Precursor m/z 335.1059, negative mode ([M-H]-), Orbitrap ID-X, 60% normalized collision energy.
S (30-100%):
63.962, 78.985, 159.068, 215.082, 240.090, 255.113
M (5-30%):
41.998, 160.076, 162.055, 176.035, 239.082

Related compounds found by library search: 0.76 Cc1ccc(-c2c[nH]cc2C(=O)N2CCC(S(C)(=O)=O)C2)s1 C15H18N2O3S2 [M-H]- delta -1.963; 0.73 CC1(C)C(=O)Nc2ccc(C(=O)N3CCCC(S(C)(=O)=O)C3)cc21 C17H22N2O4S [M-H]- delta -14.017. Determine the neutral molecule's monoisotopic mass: 336.1144. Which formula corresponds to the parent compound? C16H20N2O4S. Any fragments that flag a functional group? 41.998 = cyanate. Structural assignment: C1(=O)Nc2ccc(C(=O)N3CCC(S(C)(=O)=O)C3)cc2C1(C)C.
